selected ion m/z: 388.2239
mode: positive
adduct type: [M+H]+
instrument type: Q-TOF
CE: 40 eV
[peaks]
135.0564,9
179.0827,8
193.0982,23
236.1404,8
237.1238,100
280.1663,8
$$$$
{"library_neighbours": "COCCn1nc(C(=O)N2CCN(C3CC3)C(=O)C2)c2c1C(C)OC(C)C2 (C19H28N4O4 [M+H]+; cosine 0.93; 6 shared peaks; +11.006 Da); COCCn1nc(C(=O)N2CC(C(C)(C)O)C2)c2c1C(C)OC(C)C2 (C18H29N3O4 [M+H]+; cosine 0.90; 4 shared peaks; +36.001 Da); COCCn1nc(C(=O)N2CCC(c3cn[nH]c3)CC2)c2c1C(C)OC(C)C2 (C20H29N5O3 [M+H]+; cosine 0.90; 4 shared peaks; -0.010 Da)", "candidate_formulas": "C21H29N3O4 (+2.1 ppm), C19H31F2N3OS (+2.7 ppm), C22H30FN3S (+5.6 ppm), C26H29NO2 (-8.3 ppm); 55 CHNOPSFCl formulas within 10 ppm", "formula": "C21H29N3O4", "precursor_ion": "C21H30N3O4+", "fragments": "280.1663 C14H22N3O3+; 237.1238 C12H17N2O3+; 236.1404 C12H18N3O2+; 193.0982 C10H13N2O2+; 179.0827 C9H11N2O2+; 135.0564 C7H7N2O+", "smiles": "COCCn1nc(C(=O)NCCOc2ccccc2C)c2c1C(C)OC(C)C2"}
